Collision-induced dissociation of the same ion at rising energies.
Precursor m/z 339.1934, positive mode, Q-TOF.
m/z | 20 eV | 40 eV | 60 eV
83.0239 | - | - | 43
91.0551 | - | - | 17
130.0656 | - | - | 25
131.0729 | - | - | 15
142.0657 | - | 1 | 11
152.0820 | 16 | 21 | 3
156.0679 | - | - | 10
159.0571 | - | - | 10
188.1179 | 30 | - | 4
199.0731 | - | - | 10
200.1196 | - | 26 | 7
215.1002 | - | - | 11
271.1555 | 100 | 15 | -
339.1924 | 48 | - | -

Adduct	[M+H]+
Formula	C18H22N6O
Smiles	Cc1ccccc1-c1cc(NC(=O)NCCCn2ccnc2)n(C)n1
Name	1-[3-(1H-imidazol-1-yl)propyl]-3-[1-methyl-3-(2-methylphenyl)-1H-pyrazol-5-yl]urea
